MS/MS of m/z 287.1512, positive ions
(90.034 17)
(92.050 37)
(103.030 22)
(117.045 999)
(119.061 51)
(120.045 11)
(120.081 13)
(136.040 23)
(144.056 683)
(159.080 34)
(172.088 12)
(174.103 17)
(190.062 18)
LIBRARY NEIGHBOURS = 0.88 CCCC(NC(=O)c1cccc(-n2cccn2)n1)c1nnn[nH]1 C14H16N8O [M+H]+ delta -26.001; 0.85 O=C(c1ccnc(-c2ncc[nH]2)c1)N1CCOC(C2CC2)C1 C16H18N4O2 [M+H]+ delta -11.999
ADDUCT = [M+H]+
CANDIDATE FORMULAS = C7H20ClFN8O (+2.3 ppm), C15H18N4O2 (+3.3 ppm), C9H20F2N4O4 (-4.7 ppm), C10H18F4N4O (+7.9 ppm), C12H22N4O2S (-8.5 ppm); 22 CHNOPSFCl formulas within 10 ppm
FORMULA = C15H18N4O2
SMILES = CC1CN(C(=O)c2ccnc(-c3ncc[nH]3)c2)CCCO1
INSTRUMENT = Bruker timsTOF Pro 2
COLLISION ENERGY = 60 eV
CCS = 172.4
